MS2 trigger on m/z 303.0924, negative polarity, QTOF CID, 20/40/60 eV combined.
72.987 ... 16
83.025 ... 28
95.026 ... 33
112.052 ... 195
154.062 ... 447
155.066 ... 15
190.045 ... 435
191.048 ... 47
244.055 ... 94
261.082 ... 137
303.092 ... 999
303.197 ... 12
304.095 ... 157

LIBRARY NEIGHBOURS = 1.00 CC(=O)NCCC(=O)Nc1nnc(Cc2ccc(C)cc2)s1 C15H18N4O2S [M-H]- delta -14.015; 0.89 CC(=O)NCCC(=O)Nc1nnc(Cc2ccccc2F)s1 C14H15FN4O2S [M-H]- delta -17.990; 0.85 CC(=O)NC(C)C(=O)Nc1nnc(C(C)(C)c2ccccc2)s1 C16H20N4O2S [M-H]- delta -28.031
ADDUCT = [M-H]-
FORMULA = C14H16N4O2S
PRECURSOR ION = C14H15N4O2S-
SMILES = CC(=O)NCCC(=O)Nc1nnc(Cc2ccccc2)s1
